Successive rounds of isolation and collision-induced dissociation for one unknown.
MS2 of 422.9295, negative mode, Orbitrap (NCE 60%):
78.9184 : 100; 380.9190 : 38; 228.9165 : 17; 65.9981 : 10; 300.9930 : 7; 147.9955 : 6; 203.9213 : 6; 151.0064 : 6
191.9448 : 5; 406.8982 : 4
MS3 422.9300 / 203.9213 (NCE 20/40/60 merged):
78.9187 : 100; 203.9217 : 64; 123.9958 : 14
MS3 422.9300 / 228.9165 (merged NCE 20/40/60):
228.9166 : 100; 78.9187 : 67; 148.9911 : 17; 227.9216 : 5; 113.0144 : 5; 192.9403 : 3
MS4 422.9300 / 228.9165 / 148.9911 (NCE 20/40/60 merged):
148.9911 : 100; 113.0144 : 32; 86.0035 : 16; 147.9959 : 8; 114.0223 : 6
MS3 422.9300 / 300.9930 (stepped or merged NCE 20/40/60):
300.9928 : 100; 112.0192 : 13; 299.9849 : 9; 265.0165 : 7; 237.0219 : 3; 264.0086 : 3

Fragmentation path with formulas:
C17H10BrCl2N2O2-, minus C2H3BrO gives C15H7Cl2N2O-
- Ion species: [M-H]-
- Top-ranked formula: C17H11BrCl2N2O2
- Give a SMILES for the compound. CC(=O)c1c(Nc2ccc(Cl)cc2)[nH]c2c(Br)ccc(Cl)c2c1=O
